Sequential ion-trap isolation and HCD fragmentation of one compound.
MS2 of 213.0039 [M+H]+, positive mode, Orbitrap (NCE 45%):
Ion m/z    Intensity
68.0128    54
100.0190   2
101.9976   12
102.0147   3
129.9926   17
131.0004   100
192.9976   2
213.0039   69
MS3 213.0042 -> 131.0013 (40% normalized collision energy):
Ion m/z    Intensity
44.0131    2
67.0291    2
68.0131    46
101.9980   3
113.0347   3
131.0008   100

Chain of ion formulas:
C6H5ClF3N2O+ -(C2HF3)-> C4H4ClN2O+
Elemental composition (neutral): C6H4ClF3N2O. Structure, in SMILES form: FC(F)(F)COc1cnnc(Cl)c1. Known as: 3-Chloro-5-(2,2,2-trifluoroethoxy)pyridazine.
